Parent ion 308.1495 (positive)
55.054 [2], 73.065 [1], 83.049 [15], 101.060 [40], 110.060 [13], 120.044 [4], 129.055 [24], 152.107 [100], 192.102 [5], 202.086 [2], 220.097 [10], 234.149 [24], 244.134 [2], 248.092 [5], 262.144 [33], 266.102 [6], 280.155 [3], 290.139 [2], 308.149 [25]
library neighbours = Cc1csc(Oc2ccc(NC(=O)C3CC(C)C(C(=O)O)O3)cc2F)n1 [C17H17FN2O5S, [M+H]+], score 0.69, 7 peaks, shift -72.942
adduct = [M+H]+
formula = C16H21NO5
precursor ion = C16H22NO5+
rdbe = 7
smiles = CCCOc1ccccc1NC(=O)C1CC(C)C(C(=O)O)O1
instrument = Orbitrap ID-X
collision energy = NCE 20
